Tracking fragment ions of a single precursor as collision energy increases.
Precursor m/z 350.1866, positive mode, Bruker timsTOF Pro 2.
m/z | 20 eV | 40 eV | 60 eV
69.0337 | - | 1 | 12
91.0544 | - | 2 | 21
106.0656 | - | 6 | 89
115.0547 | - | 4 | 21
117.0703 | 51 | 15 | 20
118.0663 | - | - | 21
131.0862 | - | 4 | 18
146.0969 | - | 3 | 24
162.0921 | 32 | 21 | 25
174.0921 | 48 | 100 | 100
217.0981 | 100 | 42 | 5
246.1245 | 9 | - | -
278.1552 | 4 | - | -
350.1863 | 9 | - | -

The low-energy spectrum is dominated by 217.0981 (C12H13N2O2+), the high-energy spectrum by 174.0921 (C11H12NO+).
ADDUCT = [M+H]+
FRAGMENTS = 217.0981 C12H13N2O2+; 174.0921 C11H12NO+; 162.0921 C10H12NO+; 146.0969 C10H12N+; 131.0862 C10H11+; 118.0663 C8H8N+; 117.0703 C9H9+; 115.0547 C9H7+
FORMULA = C21H23N3O2
SMILES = O=C1CCCN1c1ccc(CNC(=O)N2CCC2c2ccccc2)cc1
